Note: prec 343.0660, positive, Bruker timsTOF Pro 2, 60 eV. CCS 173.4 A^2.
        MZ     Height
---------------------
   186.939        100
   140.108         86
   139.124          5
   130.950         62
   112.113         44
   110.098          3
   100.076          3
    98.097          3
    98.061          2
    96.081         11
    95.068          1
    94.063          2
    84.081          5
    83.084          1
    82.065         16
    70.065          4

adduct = [M+H]+
formula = C14H19BrN2O3
smiles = Cc1cc(C(=O)NCC(C)N2CCCCC2=O)oc1Br
